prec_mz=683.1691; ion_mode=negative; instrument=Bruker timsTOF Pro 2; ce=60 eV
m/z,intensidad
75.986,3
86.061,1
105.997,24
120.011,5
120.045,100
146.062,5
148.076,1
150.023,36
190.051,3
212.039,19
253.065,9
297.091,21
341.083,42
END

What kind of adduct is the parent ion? [2M-H]-
Predicted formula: C14H18N2O6S
Identify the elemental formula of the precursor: C28H35N4O12S2-
functional_groups: carboxylic acid; amide; sulfonamide; benzene ring; morpholine
SMILES: O=C(O)c1ccc(C(=O)NCCS(=O)(=O)N2CCOCC2)cc1
